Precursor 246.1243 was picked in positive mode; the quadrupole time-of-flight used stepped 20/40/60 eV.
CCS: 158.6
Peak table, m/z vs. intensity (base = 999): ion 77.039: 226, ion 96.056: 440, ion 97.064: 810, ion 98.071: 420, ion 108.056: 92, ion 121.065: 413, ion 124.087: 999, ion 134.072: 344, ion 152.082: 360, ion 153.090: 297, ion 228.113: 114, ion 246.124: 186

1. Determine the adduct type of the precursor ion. [M+H]+
2. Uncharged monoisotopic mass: 245.1164
3. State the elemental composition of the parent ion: C13H16N3O2+
4. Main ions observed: 152.082 C7H10N3O+, 124.087 C6H10N3+, 121.065 C8H9O+, 98.071 C4H8N3+, 96.056 C4H6N3+
5. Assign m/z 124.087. C6H10N3+
6. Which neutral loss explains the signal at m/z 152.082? C6H6O
7. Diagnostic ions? 77.039 = phenyl
8. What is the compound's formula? C13H15N3O2
9. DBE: 8
10. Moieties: amide; benzene ring; pyrazole
11. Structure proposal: CC(Oc1ccccc1)C(=O)Nc1ccn(C)n1
